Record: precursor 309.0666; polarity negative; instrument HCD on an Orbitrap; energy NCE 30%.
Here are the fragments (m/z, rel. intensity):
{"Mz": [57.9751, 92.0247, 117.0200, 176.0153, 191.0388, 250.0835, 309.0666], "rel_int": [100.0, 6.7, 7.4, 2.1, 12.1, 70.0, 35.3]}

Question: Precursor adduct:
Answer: [M-H]-
Question: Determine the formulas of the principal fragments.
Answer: 191.0388 C8H7N4S-; 117.0200 C5HN4-; 92.0247 C4H2N3-
Question: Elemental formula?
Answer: C13H10N8S
Question: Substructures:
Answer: nitrile; pyridine; pyrimidine
Question: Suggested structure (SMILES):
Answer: c1cc(-c2nnc(Sc3ncc(C#N)c(N)n3)n2C)ccn1
